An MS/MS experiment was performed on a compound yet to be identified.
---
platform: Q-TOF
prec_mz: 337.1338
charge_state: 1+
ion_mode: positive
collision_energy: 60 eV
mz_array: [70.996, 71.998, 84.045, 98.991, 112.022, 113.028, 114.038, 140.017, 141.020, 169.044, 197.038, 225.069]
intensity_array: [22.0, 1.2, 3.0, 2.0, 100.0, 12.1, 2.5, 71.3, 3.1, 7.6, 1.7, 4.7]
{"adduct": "[M+H]+", "formula": "C15H20N4O3S", "smiles": "Cc1nc(C)c(C(=O)N2CCOC(c3nnc(C(C)C)o3)C2)s1", "name": "4-(2,4-dimethyl-1,3-thiazole-5-carbonyl)-2-[5-(propan-2-yl)-1,3,4-oxadiazol-2-yl]morpholine"}
